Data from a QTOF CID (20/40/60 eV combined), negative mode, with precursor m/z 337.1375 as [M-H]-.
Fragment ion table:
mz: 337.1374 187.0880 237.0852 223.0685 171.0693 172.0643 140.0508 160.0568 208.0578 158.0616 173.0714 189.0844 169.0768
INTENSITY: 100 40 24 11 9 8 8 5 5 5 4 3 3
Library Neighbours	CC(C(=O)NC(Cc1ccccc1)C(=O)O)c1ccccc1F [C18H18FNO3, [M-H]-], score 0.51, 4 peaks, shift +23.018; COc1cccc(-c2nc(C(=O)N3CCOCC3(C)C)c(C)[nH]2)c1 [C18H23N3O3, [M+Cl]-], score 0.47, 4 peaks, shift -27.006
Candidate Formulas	C10H20F2N8OS (-0.3 ppm), C17H20F2N2O3 (+1.7 ppm), C22H23ClO (+3.1 ppm), C13H24F5O2P (+4.0 ppm), C14H27ClN2O3S (+5.0 ppm); 50 CHNOPSFCl formulas within 10 ppm
Formula	C17H20F2N2O3
Fragments	237.0852 C12H11F2N2O-; 223.0685 C11H9F2N2O-; 187.0880 C11H11N2O-
Rdbe	8
Name	4-({[6-(difluoromethoxy)-2-methylquinolin-4-yl]amino}methyl)oxan-4-ol
Smiles	Cc1cc(NCC2(O)CCOCC2)c2cc(OC(F)F)ccc2n1
